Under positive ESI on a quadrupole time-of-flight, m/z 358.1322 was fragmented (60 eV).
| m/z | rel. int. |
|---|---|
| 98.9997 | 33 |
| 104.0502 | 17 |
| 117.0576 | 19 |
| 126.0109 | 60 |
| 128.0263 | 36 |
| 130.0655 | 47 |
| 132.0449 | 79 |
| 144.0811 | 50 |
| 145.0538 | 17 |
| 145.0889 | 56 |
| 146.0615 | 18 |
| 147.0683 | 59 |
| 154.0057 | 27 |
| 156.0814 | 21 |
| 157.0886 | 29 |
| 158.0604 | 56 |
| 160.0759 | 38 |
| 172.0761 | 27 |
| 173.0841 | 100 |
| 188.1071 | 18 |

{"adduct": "[M+H]+", "formula": "C19H20ClN3O2", "smiles": "COc1ccc2[nH]cc(C(C)CNC(=O)c3cnc(C)cc3Cl)c2c1"}
